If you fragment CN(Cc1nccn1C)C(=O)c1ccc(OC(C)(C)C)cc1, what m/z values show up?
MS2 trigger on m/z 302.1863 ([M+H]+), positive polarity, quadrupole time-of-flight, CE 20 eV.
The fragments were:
95.061; 67.1
121.029; 100.0
126.103; 3.5
177.092; 8.3
246.124; 11.4
302.187; 60.3
CCS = 182.2
